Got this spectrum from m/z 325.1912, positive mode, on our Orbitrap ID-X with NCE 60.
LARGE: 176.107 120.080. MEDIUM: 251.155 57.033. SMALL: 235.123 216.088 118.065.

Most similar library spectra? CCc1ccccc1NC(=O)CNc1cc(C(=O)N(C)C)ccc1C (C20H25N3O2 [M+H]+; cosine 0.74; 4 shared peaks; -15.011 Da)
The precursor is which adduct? [M+H]+
Theoretical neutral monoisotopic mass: 324.1838
Molecular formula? C20H24N2O2
Main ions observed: 251.155 C17H19N2+, 176.107 C11H14NO+, 120.080 C8H10N+, 57.033 C3H5O+
Give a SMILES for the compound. CCC(=O)N(CCN(C(=O)CC)c1ccccc1)c1ccccc1
